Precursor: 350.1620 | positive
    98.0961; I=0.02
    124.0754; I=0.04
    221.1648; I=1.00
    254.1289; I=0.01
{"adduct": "[M+H]+", "formula": "C18H24ClN3O2", "precursor_ion": "C18H25ClN3O2+", "fragments": "221.1648 C13H21N2O+; 124.0754 C7H10NO+", "groups": "tertiary amine, pyridine, piperidine, aryl chloride", "smiles": "C1CN(Cc2ncoc2C(C)C)CCC1COc1ccncc1Cl", "instrument": "Orbitrap ID-X", "collision_energy": "20% (normalized)"}
